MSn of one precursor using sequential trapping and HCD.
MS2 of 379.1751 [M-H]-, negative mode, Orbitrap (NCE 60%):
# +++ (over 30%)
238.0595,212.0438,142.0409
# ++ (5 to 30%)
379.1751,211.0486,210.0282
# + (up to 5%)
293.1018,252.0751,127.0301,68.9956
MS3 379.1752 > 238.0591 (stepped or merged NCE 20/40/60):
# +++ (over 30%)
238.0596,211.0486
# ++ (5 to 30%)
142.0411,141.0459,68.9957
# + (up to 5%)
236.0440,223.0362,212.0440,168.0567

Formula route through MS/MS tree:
C19H22F3N4O- -(C8H15NO)-> C11H7F3N3-
- Which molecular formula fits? C19H23F3N4O
- Please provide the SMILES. FC(F)(F)c1nc(NC2CCN(CC3CCCO3)CC2)c2ccccc2n1
